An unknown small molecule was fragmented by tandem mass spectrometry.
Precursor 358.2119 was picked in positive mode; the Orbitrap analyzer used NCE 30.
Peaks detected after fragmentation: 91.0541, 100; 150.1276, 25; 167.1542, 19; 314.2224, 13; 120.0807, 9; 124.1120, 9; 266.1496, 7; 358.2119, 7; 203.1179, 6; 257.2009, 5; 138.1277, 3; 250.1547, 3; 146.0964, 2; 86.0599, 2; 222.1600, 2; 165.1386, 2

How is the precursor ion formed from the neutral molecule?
[M+H]+
Calc. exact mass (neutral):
357.2052
Which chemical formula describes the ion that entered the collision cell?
C20H28N3O3+
Major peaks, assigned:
167.1542 C10H19N2+, 150.1276 C10H16N+, 91.0541 C7H7+
What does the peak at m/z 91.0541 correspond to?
C7H7+
Which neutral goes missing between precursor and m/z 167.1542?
C10H9NO3
Informative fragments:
91.0541 = benzyl/tropylium
Formula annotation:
C20H27N3O3
double_bond_equivalents:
9
Functional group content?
amide, tertiary amine, carbamate, benzene ring, pyrrolidine
Propose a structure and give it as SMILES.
O=C(NCC(=O)N1CC(N2CC3CCCC3C2)C1)OCc1ccccc1
